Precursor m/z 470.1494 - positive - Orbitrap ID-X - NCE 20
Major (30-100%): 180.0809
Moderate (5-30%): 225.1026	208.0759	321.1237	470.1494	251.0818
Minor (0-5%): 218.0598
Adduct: [M+H]+. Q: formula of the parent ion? C22H21F5N3O3+. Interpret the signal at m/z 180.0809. C13H10N+. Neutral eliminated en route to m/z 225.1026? C8H8F5NO2. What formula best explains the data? C22H20F5N3O3. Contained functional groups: amide, lactam, benzene ring, trifluoromethyl. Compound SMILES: c12ccccc1-c1ccccc1NC(=O)C2NC(=O)C(C)(C)C(=O)NCC(F)(F)C(F)(F)F.
